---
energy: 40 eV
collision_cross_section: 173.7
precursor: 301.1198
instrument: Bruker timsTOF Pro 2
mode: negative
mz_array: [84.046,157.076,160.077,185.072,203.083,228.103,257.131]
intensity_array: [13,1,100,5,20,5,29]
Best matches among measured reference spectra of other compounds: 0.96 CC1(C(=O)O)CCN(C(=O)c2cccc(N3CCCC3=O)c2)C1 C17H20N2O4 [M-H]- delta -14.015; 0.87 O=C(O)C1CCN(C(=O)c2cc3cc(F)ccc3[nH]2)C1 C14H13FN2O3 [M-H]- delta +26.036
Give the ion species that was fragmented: [M-H]-
Candidate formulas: C16H18N2O4 (+1.4 ppm), C12H22F3O3P (+4.0 ppm), C9H23N2O7P (+9.2 ppm), C13H22N2O4S (-9.8 ppm); 41 CHNOPSFCl formulas within 10 ppm
State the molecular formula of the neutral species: C16H18N2O4
Structure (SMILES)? O=C(O)C1CCN(C(=O)c2cccc(N3CCCC3=O)c2)C1
